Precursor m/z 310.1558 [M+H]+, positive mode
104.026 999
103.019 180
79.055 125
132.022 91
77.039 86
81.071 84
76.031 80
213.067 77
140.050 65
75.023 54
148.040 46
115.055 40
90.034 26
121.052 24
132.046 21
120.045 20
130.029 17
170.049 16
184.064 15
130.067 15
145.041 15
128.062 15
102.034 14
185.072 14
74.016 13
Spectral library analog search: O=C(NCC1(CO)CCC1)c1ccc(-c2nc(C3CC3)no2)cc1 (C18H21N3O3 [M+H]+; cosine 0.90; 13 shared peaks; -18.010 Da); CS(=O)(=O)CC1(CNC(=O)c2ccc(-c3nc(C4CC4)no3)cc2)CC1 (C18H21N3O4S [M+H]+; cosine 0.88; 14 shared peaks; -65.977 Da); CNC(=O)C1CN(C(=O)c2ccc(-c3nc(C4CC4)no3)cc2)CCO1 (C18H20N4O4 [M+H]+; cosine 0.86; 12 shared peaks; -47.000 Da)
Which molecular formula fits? C18H19N3O2
Notes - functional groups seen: amide, benzene ring, piperidine, pyrrolidine
Connectivity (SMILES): O=C(c1ccc(-c2nc(C3CC3)no2)cc1)N1CC2CCC1C2
MS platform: Bruker timsTOF Pro 2
Collision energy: 60 eV
Collision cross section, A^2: 182.2
